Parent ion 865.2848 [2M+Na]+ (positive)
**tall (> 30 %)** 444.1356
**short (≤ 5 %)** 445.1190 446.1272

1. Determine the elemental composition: C23H23N3O3S
2. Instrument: Bruker timsTOF Pro 2
3. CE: 20/40/60 eV combined
4. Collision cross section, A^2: 280.9
